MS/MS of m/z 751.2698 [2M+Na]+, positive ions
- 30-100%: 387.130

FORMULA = C19H19F3N2O2
INSTRUMENT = Bruker timsTOF Pro 2
COLLISION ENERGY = 60 eV
CCS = 259.6
